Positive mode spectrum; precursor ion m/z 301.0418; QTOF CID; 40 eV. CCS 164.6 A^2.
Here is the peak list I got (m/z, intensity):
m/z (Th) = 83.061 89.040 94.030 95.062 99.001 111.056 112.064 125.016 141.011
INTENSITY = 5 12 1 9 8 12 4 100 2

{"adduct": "[M+H]+", "formula": "C12H13ClN2O3S", "smiles": "o1cc(CCNS(=O)(=O)c2c(C)cccc2Cl)cn1", "name": "2-chloro-6-methyl-N-[2-(1,2-oxazol-4-yl)ethyl]benzene-1-sulfonamide"}
